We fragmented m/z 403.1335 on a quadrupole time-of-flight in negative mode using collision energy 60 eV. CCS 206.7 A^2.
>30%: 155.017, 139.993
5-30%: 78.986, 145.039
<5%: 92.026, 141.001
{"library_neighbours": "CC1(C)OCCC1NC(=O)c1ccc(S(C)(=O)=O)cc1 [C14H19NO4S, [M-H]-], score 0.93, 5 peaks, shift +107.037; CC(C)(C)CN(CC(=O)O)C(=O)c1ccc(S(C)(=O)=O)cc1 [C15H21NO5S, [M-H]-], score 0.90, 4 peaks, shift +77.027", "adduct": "[M+HCOO]-", "candidate_formulas": "C13H21F3N2O6 (+0.4 ppm), C19H22N2O3S (+0.5 ppm), C14H29Cl2N2O2P (+2.6 ppm), C15H26F3O2PS (+2.7 ppm), C11H23FN4O6S (+8.6 ppm); 90 CHNOPSFCl formulas within 10 ppm", "formula": "C19H22N2O3S", "fragments": "155.017 C7H7O2S-; 145.039 C8H5N2O-; 141.001 C6H5O2S-; 139.993 C6H4O2S-; 78.986 CH3O2S-", "rdbe": "10", "smiles": "CS(=O)(=O)c1ccc(CNC(=O)NC2CC(c3ccccc3)C2)cc1"}
